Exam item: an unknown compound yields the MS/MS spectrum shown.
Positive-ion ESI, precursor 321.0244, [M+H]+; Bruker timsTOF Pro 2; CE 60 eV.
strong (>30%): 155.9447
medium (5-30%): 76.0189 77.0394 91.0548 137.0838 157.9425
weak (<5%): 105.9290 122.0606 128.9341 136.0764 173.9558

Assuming [M+H]+, what neutral mass results? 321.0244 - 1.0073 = 320.0171 Da.
The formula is C14H13BrN2O2 (+3.4 ppm, RDBE 9).
Breaking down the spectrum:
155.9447 C5H3BrN+, loss of C9H11NO2
137.0838 C8H11NO+, loss of C6H3BrNO
91.0548 C7H7+, loss of C7H7BrN2O2
77.0394 C6H5+, loss of C8H9BrN2O2; phenyl
76.0189 C5H2N+, loss of C9H12BrNO2
Annotated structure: 3-bromo-N-(4-hydroxy-3,5-dimethylphenyl)pyridine-2-carboxamide (C14H13BrN2O2), Cc1cc(NC(=O)c2ncccc2Br)cc(C)c1O
